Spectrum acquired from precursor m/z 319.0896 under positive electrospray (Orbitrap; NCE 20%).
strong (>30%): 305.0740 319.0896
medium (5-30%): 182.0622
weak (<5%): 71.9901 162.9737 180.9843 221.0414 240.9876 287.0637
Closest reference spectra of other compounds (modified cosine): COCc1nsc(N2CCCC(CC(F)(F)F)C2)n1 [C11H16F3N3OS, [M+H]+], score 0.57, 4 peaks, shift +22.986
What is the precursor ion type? [M+H]+
MONOISOTOPIC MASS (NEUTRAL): 318.0820
What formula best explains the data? C11H18N4O3S2
Inferred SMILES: COCc1nsc(N2CCN(S(=O)(=O)C3CC3)CC2)n1
